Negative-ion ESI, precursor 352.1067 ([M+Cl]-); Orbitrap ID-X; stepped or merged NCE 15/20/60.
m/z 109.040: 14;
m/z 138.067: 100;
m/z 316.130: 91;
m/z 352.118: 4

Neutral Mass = 317.1376
Candidate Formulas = C16H19N3O4 (-0.8 ppm), C16H25ClFNS (-2.3 ppm), C17H20FN3S (+3.5 ppm), C9H16FN9O3 (+4.1 ppm), C13H20FN3O5 (-4.4 ppm); 19 CHNOPSFCl formulas within 5 ppm
Formula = C16H19N3O4
Fragments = 316.130 C16H18N3O4-, 109.040 C5H5N2O-
Neutral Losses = ClH (hydrogen chloride) to 316.130
Smiles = COc1ccc(CC(=O)NCc2nc(=O)cc(C)[nH]2)cc1OC
